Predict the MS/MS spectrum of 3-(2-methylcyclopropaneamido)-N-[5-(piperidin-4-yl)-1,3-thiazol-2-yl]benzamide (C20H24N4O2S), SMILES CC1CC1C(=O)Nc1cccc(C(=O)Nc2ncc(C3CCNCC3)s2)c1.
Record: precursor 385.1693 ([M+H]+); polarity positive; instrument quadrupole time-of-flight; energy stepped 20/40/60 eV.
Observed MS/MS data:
(83.0499) 119, (92.0502) 27, (108.0813) 22, (120.0448) 25, (131.0742) 28, (174.0919) 73, (202.0870) 728, (303.1282) 36, (367.1599) 43, (385.1706) 999
CCS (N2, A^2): 188.3
